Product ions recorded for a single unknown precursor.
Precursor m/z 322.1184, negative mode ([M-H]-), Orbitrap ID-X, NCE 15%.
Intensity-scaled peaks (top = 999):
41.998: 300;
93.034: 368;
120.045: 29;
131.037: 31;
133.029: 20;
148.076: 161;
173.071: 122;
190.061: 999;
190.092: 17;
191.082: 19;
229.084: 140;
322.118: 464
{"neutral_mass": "323.1270", "precursor_ion": "C18H16N3O3-", "fragments": "229.084 C12H11N3O2-, 190.061 C9H8N3O2-, 148.076 C9H10NO-, 93.034 C6H5O-, 41.998 CNO-", "diagnostic_ions": "41.998 = cyanate", "formula": "C18H17N3O3", "rdbe": "12", "groups": "amide, benzene ring", "smiles": "O=C(CCc1ccccc1)Nc1nnc(COc2ccccc2)o1"}
